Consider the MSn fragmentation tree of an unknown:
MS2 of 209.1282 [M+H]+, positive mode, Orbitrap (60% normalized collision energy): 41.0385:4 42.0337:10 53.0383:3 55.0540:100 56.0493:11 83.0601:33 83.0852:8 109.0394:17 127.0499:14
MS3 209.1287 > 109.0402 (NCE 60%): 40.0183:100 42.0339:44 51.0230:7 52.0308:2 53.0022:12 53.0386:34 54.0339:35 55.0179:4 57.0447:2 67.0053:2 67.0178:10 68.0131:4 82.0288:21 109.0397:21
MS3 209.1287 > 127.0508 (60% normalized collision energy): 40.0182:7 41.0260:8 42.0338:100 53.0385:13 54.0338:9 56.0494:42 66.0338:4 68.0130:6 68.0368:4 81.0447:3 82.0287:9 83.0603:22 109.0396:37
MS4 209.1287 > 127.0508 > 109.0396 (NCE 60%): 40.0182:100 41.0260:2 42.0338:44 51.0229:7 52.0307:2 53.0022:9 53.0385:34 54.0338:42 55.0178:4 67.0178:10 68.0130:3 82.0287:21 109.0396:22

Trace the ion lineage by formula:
C11H17N2O2+ -(C6H12O)-> C5H5N2O+
C11H17N2O2+ -(C6H10)-> C5H7N2O2+ -(H2O)-> C5H5N2O+
Identify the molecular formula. C11H16N2O2. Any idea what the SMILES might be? Cc1c(C(=O)O)cnn1C1CCCCC1.
